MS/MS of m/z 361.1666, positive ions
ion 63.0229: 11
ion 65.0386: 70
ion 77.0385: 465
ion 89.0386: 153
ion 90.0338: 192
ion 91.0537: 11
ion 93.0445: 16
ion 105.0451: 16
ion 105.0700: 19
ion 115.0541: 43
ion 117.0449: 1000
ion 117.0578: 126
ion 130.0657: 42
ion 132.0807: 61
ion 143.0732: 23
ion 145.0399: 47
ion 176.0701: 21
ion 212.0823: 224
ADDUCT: [M+H]+
FORMULA: C21H20N4O2
FRAGMENTS: 212.0823 C12H10N3O+, 117.0578 C8H7N+, 90.0338 C6H4N+, 89.0386 C7H5+, 77.0385 C6H5+
DIAGNOSTIC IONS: 77.0385 = phenyl
SMILES: O=C(c1nc(C2CC2)n(-c2ccccc2)n1)N1CC(CO)c2ccccc21
INSTRUMENT: Bruker timsTOF Pro 2
COLLISION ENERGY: 60 eV
CCS: 190.9
